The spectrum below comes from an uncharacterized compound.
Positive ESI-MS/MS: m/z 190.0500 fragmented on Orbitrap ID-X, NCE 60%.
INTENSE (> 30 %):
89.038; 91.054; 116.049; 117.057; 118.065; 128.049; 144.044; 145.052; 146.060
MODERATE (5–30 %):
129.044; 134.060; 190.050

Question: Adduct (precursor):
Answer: [M+H]+
Question: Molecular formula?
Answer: C10H7NO3
Question: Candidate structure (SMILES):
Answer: O=C(O)c1ccc(O)c2ncccc12
